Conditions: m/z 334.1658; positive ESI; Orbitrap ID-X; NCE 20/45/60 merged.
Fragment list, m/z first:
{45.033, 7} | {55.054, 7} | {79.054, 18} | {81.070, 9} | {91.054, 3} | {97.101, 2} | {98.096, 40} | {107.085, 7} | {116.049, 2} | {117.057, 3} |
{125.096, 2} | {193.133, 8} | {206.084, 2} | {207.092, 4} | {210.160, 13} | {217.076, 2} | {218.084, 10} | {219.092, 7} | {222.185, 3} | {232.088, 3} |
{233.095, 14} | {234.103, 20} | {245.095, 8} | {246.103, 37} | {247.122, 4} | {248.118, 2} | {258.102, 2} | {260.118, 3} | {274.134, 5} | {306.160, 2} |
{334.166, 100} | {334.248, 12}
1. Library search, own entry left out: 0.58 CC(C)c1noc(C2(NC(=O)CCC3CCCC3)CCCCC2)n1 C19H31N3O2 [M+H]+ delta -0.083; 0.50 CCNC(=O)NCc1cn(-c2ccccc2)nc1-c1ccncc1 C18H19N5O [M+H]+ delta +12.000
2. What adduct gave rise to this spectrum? [M+H]+
3. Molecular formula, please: C19H19N5O
4. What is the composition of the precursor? C19H20N5O+
5. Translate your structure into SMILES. c1(-c2nnn3c2nc(NCCCOC)c2ccccc23)ccccc1
